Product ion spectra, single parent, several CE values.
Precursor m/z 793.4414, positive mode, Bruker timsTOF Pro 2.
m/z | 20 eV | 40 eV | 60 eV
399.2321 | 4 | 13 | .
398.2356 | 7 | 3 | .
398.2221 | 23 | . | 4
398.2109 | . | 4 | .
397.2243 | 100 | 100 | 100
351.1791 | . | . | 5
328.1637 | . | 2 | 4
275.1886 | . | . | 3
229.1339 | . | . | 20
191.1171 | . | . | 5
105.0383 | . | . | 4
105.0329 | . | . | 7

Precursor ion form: [2M+H]+. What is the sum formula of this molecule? C22H28N4O3. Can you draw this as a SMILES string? C1CN2CC1N(C(=O)c1ccccc1)CC2CNC(=O)C(C)c1c(C)noc1C. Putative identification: N-({4-benzoyl-1,4-diazabicyclo[3.2.1]octan-2-yl}methyl)-2-(3,5-dimethyl-1,2-oxazol-4-yl)propanamide.
